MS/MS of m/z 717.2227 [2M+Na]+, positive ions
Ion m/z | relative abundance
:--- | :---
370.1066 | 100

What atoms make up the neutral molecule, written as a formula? C18H18FNO5. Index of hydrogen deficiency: 10. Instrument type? Bruker timsTOF Pro 2. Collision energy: 20 eV. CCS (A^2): 266.0.
